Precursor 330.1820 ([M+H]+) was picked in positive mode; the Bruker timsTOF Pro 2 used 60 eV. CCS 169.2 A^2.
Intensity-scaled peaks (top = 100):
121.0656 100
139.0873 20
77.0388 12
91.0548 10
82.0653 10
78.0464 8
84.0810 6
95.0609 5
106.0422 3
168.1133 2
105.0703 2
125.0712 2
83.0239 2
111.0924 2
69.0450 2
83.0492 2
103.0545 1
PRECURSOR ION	C18H24N3O3+
FRAGMENTS	139.0873 C7H11N2O+, 121.0656 C8H9O+, 95.0609 C5H7N2+, 91.0548 C7H7+, 84.0810 C5H10N+, 82.0653 C5H8N+, 78.0464 C6H6+, 77.0388 C6H5+
DIAGNOSTIC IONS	121.0656 = methoxybenzyl, 91.0548 = benzyl/tropylium, 84.0810 = tetrahydropyridinium (piperidine type), 77.0388 = phenyl
FORMULA	C18H23N3O3
SMILES	c1cc(OC)ccc1CCC(=O)N1CCCC(c2nc(C)no2)C1
